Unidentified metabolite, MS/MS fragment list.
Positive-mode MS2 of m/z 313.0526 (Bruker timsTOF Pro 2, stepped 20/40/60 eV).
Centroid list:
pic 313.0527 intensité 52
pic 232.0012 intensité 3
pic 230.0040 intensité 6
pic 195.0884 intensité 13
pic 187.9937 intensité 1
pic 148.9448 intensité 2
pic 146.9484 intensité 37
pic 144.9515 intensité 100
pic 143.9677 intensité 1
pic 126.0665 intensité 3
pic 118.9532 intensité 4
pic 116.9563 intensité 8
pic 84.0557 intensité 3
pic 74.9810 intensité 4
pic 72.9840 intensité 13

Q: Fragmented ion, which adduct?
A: [M+H]+
Q: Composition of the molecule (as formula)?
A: C12H13ClN4O2S
Q: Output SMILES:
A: Cn1cnnc1C1CN(C(=O)c2ccc(Cl)s2)CCO1
